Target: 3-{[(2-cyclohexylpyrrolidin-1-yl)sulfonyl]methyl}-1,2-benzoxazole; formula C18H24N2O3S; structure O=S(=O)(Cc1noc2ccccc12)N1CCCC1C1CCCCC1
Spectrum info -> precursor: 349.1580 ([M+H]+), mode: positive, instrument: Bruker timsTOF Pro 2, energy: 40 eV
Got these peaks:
132.0453: 1.00 (C8H6NO+)
95.0868: 0.30 (C7H11+)
77.0402: 0.19 (C6H5+)
81.0711: 0.19 (C6H9+)
104.0505: 0.18 (C7H6N+)
102.0349: 0.10 (C7H4N+)
105.0344: 0.07
110.0979: 0.06 (C7H12N+)
93.0708: 0.05 (C7H9+)
79.0555: 0.05 (C6H7+)
152.1443: 0.04 (C10H18N+)
120.0453: 0.03 (C7H6NO+)
107.0863: 0.03 (C8H11+)
135.1178: 0.03 (C10H15+)
136.1251: 0.02 (C10H16+)
130.0410: 0.02
Collision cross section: 177.9
